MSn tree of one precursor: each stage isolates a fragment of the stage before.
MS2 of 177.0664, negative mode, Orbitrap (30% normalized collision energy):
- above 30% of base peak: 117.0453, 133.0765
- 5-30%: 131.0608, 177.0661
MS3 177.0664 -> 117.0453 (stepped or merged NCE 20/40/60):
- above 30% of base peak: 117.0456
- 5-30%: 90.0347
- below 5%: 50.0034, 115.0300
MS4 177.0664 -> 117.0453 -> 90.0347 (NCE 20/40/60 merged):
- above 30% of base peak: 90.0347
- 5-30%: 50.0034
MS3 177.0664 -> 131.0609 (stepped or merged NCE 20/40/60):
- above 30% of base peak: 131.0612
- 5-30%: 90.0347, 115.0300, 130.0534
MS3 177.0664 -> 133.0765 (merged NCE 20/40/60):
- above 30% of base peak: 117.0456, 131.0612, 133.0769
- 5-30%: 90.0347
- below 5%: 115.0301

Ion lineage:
C9H9N2O2- -(C2H4O2)-> C7H5N2- -(CHN)-> C6H4N-
C9H9N2O2- -(CH2O2)-> C8H7N2-
C9H9N2O2- -(CO2)-> C8H9N2-
- Fragmented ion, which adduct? [M-H]-
- Anyone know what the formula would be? C9H10N2O2
- Report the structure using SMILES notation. OC(=O)C1CCc2ncncc2C1
